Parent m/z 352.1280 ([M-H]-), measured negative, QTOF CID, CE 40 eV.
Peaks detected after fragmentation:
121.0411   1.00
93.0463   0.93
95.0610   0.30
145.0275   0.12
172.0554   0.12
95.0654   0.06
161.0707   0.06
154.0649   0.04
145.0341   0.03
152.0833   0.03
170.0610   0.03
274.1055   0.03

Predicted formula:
C17H18F3N3O2
Deduced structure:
c1cccc(C(F)(F)F)c1C1CC(O)CN1C(=O)Cc1nc[nH]c1C
